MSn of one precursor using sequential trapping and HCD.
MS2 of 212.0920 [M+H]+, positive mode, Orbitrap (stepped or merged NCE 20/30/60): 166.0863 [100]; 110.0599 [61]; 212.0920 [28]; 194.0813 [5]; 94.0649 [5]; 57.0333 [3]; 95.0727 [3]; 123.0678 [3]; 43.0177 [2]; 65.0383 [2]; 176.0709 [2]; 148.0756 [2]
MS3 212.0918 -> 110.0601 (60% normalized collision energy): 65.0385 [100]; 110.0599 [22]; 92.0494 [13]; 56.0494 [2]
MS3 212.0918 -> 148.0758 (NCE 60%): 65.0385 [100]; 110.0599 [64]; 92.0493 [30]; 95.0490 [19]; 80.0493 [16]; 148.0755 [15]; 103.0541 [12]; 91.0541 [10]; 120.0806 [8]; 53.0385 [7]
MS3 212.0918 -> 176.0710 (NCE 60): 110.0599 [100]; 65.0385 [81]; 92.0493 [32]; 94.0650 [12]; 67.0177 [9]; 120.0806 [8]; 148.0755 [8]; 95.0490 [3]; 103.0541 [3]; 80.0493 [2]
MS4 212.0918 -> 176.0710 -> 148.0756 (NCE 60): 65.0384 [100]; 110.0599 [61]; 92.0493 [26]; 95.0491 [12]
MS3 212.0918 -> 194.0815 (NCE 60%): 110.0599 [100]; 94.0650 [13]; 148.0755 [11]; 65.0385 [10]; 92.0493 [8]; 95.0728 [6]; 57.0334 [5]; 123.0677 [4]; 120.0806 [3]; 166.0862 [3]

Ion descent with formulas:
C10H14NO4+ -(C4H6O3)-> C6H8NO+
C10H14NO4+ -(CH4O3)-> C9H10NO+
C10H14NO4+ -(H4O2)-> C10H10NO2+ -(CO)-> C9H10NO+
C10H14NO4+ -(H2O)-> C10H12NO3+
Provide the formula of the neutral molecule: C10H13NO4. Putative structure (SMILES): Cc1ccn(CC(C)(O)C(=O)O)c(=O)c1.
